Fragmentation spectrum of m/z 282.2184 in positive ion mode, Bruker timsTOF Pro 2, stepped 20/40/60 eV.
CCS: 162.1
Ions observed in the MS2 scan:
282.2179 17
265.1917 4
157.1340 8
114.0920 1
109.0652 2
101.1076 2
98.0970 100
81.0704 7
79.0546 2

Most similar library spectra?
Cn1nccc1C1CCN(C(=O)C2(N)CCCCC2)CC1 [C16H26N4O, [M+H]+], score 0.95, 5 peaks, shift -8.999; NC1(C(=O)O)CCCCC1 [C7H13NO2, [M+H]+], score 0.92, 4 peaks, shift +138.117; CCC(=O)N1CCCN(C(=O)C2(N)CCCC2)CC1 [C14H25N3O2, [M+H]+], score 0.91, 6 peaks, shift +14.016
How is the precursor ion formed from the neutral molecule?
[M+H]+
Q: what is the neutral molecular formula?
C15H27N3O2
Give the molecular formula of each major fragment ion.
265.1917 C15H25N2O2+; 157.1340 C8H17N2O+; 98.0970 C6H12N+; 81.0704 C6H9+
Neutral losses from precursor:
H3N (ammonia) to 265.1917
What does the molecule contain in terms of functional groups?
amide; primary amine
Structure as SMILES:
CCC(=O)N1CCCN(C(=O)C2(N)CCCCC2)CC1
